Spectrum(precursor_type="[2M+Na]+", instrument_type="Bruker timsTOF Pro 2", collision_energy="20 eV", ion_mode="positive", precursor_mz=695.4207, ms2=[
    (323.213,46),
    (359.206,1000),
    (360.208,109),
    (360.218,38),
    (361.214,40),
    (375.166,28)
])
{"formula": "C17H28N4O3"}
